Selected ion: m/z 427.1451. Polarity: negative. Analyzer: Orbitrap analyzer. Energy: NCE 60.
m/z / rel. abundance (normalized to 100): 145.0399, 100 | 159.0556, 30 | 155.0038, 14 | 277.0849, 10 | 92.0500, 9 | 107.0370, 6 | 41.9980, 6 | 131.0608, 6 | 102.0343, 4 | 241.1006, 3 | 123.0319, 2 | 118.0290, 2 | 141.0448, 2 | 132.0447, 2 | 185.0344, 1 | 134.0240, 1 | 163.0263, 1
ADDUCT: [M-H]-
NEUTRAL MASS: 428.1518
CANDIDATE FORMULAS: C21H24N4O4S (+1.3 ppm), C24H20F4N2O (+2.8 ppm), C20H29ClN2O4S (-3.0 ppm), C13H20F4N8O4 (-4.6 ppm); 105 CHNOPSFCl formulas within 5 ppm
FORMULA: C21H24N4O4S
PRECURSOR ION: C21H23N4O4S-
FRAGMENTS: 241.1006 C11H17N2O2S-, 131.0608 C8H7N2-, 102.0343 C7H4N-, 92.0500 C6H6N-, 41.9980 CNO-
NAME: N-{4-[butyl(methyl)sulfamoyl]phenyl}-2-(4-oxoquinazolin-3(4H)-yl)acetamide
SMILES: CCCCN(C)S(=O)(=O)c1ccc(NC(=O)Cn2cnc3ccccc3c2=O)cc1
